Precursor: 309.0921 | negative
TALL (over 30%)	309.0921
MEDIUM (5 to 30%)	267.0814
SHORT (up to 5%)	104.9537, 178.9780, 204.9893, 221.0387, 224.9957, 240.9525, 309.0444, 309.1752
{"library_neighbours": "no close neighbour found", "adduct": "[M-H]-", "candidate_formulas": "C13H16FN4O2P (-0.4 ppm), C12H12F2N6O2 (+1.3 ppm), C8H17F3N2O7 (+1.9 ppm), C14H18N2O4S (+2.1 ppm), C13H23ClO4S (-3.8 ppm); 30 CHNOPSFCl formulas within 5 ppm", "formula": "C14H18N2O4S", "fragments": "267.0814 C12H15N2O3S-", "smiles": "COC(=O)c1csc(NC(=O)C2(C)CCN(C(C)=O)C2)c1", "instrument": "Orbitrap ID-X", "collision_energy": "20% (normalized)"}
